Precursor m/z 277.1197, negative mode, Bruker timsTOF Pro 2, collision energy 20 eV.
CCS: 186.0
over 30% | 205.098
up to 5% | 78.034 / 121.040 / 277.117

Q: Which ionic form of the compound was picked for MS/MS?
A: [M-H]-
Q: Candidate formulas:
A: C14H18N2O4 (+1.1 ppm), C9H19ClN6O2 (+4.2 ppm), C9H18F4N2O3 (+5.8 ppm), C15H19FN2S (+6.0 ppm), C13H21F2O2P (+8.1 ppm); 19 CHNOPSFCl formulas within 10 ppm
Q: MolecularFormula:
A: C14H18N2O4
Q: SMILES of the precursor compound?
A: O=C(O)CCN(CC1CCCO1)C(=O)c1ccncc1
Q: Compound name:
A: 3-{N-[(oxolan-2-yl)methyl]-1-(pyridin-4-yl)formamido}propanoic acid
